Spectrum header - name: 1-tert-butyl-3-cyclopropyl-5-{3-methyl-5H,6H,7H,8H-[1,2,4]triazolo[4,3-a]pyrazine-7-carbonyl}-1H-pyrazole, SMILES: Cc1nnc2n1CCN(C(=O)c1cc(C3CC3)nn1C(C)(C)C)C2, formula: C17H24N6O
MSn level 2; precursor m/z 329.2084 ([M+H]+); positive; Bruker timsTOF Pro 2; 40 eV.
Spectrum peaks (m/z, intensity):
dominant (over 30%) at m/z 135.0556 [C7H7N2O+] 139.0983 [C6H11N4+].
intermediate (5 to 30%) at m/z 77.0390 273.1462 [C13H17N6O+].
minor (up to 5%) at m/z 96.0558 [C4H6N3+] 138.0900.
